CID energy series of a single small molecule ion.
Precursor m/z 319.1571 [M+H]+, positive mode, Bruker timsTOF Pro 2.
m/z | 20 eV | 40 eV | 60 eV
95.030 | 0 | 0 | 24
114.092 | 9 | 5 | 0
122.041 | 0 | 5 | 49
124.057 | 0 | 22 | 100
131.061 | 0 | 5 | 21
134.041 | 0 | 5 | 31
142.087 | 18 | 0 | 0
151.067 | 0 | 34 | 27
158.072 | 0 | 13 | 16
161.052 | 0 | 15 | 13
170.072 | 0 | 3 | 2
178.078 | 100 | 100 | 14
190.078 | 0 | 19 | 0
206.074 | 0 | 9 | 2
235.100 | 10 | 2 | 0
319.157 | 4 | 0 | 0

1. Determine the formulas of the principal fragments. 235.100 C11H12FN4O+, 190.078 C10H9FN3+, 178.078 C9H9FN3+, 161.052 C9H6FN2+, 142.087 C7H12NO2+, 95.030 C6H4F+
2. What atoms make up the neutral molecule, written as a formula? C16H19FN4O2
3. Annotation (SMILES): CC(C)(C)C(=O)NCC(=O)Nc1cnn(-c2ccccc2F)c1
4. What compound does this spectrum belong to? N-({[1-(2-fluorophenyl)-1H-pyrazol-4-yl]carbamoyl}methyl)-2,2-dimethylpropanamide
